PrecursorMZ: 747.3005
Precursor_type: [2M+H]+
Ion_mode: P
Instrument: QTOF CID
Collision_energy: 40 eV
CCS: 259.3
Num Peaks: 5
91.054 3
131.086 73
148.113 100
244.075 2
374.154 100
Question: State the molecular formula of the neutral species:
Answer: C19H23N3O3S
Question: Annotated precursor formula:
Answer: C38H47N6O6S2+
Question: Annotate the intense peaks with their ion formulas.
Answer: 374.154 C19H24N3O3S+, 148.113 C10H14N+, 131.086 C10H11+
Question: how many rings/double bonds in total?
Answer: 10
Question: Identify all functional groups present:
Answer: sulfonamide; urea; benzene ring
Question: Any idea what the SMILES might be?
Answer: NS(=O)(=O)c1ccc(CCNC(=O)NC(c2ccccc2)C2CC2)cc1
Question: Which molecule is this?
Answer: 1-[cyclopropyl(phenyl)methyl]-3-[2-(4-sulfamoylphenyl)ethyl]urea
